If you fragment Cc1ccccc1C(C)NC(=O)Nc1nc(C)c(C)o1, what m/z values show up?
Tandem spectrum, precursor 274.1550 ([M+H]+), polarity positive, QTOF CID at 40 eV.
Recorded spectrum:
mz,intensity,formula
70.0665,8,C4H8N+
91.0553,18,C7H7+
103.0557,4,C8H7+
104.0629,3,C8H8+
113.0716,100,C5H9N2O+
115.0553,2,C9H7+
117.0709,15,C9H9+
119.0863,67,C9H11+
